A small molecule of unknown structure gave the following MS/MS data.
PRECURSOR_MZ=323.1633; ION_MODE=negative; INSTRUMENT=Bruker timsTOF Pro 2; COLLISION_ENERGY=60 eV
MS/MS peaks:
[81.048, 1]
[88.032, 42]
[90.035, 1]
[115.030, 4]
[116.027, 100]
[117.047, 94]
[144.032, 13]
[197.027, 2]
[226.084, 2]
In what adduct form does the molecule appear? [M-H]-. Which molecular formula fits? C17H20N6O. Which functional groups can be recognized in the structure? amide, tertiary amine, benzene ring, piperazine, imidazole, pyrazole. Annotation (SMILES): CN1CCN(C(=O)c2n[nH]c3ccccc23)CC1c1nccn1C.
